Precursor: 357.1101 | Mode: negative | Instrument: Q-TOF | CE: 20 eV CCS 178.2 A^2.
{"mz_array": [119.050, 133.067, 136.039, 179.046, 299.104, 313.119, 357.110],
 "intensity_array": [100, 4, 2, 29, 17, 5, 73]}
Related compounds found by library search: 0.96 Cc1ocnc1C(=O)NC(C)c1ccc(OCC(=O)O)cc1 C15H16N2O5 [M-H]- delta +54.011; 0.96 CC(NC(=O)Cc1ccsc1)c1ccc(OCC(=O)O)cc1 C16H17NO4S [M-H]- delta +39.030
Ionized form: [M-H]-
exact_mass_neutral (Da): 358.1165
What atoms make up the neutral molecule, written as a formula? C18H18N2O6
Formula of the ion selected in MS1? C18H17N2O6-
Identify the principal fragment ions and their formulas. 299.104 C16H15N2O4-, 179.046 C8H7N2O3-, 119.050 C8H7O-
Calc. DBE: 11
In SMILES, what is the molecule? CC(NC(=O)c1ccc2c(n1)OCCO2)c1ccc(OCC(=O)O)cc1
